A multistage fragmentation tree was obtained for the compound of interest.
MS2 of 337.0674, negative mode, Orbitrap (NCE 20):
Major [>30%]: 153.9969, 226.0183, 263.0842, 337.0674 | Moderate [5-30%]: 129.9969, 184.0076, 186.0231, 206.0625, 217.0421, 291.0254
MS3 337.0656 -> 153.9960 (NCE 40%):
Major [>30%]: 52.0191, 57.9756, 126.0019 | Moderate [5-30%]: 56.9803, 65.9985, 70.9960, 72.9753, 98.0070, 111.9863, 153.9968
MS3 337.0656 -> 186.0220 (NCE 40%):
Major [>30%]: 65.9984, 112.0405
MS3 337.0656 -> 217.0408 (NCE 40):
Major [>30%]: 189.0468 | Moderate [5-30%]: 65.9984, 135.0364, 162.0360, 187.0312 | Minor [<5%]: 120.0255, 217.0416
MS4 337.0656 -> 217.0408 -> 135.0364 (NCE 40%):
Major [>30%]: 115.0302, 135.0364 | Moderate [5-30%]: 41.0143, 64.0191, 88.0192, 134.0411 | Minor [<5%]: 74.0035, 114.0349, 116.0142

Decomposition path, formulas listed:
C15H14FN2O4S- -(C9H10FNO2)-> C6H4NO2S-
C15H14FN2O4S- -(C8H6FNO)-> C7H8NO3S-
{"adduct": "[M-H]-", "formula": "C15H15FN2O4S", "smiles": "CCOC(=O)C=C1SCC(=O)N1CC(=O)Nc1cccc(F)c1"}
